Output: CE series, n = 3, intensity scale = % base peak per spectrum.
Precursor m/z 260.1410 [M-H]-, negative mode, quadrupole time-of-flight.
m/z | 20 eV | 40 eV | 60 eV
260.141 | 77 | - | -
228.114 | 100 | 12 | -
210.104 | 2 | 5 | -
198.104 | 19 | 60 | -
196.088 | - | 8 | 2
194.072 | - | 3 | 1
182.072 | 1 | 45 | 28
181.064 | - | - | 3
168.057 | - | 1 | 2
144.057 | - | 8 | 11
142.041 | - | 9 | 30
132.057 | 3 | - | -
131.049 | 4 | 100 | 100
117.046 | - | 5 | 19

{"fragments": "228.114 C13H14N3O-; 198.104 C12H12N3-; 182.072 C11H8N3-; 144.057 C8H6N3-; 117.046 C7H5N2-", "formula": "C14H19N3O2", "name": "N-[(4-methoxyoxan-4-yl)methyl]-1H-1,3-benzodiazol-2-amine", "smiles": "COC1(CNc2nc3ccccc3[nH]2)CCOCC1"}
